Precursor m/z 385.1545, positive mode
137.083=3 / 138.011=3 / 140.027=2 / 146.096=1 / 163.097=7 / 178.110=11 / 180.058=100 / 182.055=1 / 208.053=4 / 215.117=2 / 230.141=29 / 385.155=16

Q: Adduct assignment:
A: [M+H]+
Q: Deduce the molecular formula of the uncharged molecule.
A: C19H21ClN6O
Q: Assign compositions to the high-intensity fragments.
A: 208.053 C11H11ClNO+; 180.058 C10H11ClN+; 178.110 C8H12N5+; 163.097 C8H11N4+; 138.011 C7H5ClN+
Q: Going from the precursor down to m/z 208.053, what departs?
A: C8H11N5
Q: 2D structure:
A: CC(C)c1cc(NC2CCCN(c3ccccc3Cl)C2=O)n2ncnc2n1
Q: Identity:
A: 1-(2-chlorophenyl)-3-{[5-(propan-2-yl)-[1,2,4]triazolo[1,5-a]pyrimidin-7-yl]amino}piperidin-2-one
Q: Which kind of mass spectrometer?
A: Bruker timsTOF Pro 2
Q: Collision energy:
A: 40 eV
Q: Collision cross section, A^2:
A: 194.2
